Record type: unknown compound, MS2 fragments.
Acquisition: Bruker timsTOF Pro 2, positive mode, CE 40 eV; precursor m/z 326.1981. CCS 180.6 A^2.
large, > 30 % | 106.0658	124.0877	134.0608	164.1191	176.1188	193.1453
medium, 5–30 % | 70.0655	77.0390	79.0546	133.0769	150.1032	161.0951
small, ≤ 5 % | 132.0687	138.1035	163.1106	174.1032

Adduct [M+H]+ -> M = 326.1981 - 1.0073 = 325.1908 Da
Tolerance 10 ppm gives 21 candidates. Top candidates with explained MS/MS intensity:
C18H23N5O +1.7 ppm, 100%
C15H24FN5O2 -1.8 ppm, 100%
C16H28N3O2P -3.4 ppm, 100%
C17H28ClN3O -3.9 ppm, 99%
C15H27N5OS -8.6 ppm, 100%
Result: C18H23N5O (+1.7 ppm, RDBE 10). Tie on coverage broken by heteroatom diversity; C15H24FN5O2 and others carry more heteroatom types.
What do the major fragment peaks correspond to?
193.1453 C10H17N4+, loss of C8H7NO
176.1188 C10H14N3+, loss of C8H10N2O
164.1191 C9H14N3+, loss of C9H10N2O
150.1032 C8H12N3+, loss of C10H12N2O
134.0608 C8H8NO+, loss of C10H16N4
133.0769 C8H9N2+, loss of C10H15N3O
124.0877 C6H10N3+, loss of C12H14N2O
106.0658 C7H8N+, loss of C11H16N4O
70.0655 C4H8N+, loss of C14H16N4O; pyrrolinium (proline/pyrrolidine immonium)
Substructures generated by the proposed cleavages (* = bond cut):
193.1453 *N1CCCC1c1ccc(N(C)C)nn1
176.1188 *CCCC(*)c1ccc(N(C)C)nn1
164.1191 *CCC(*)c1ccc(N(C)C)nn1
150.1032 *CC(*)c1ccc(N(C)C)nn1
Assigned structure CN(C)c1ccc(C2CCCN2C(=O)c2cc[nH]c2C2CC2)nn1; molecular formula C18H23N5O.
